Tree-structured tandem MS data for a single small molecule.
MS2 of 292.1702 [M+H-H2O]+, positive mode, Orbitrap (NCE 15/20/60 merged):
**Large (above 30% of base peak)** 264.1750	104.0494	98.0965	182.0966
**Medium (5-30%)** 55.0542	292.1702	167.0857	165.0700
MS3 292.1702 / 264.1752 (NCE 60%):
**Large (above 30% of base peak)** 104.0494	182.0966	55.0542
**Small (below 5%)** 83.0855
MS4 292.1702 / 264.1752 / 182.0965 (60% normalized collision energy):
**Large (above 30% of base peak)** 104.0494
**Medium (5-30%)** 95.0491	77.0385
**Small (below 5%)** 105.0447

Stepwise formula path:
C20H22NO+, minus CO gives C19H22N+, minus C6H10 gives C13H12N+
State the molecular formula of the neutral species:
C20H23NO2
Suggested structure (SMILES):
O=C(NC1CCCCC1)C(O)(c1ccccc1)c1ccccc1
Assigned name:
Benzenamine, N-cyclohexyl-alpha-hydroxy-alpha-phenyl-
